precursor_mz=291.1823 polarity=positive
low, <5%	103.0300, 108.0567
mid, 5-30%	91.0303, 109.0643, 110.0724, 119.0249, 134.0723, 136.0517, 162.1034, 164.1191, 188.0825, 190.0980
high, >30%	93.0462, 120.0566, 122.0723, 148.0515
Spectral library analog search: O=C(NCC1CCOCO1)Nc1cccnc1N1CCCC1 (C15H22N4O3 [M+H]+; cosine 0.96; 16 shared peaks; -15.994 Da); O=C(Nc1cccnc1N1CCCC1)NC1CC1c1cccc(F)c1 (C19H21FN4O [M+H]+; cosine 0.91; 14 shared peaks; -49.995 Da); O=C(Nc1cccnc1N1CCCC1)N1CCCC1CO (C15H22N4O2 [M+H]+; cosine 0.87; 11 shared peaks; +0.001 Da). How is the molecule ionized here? [M+H]+. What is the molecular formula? C15H22N4O2. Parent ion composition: C15H23N4O2+. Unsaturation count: 7. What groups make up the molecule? urea, pyridine, pyrrolidine. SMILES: O=C(NCC1CCCO1)Nc1cccnc1N1CCCC1. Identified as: 3-[(oxolan-2-yl)methyl]-1-[2-(pyrrolidin-1-yl)pyridin-3-yl]urea. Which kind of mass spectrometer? Bruker timsTOF Pro 2. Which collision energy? 60 eV. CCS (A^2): 169.7.
